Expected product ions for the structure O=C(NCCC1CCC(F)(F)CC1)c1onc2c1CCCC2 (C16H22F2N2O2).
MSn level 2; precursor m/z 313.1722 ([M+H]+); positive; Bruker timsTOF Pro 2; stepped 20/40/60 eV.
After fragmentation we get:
79.055, 26
80.014, 11
85.045, 15
107.086, 15
122.061, 13
150.055, 25
167.082, 19
293.167, 100
CCS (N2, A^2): 178.9
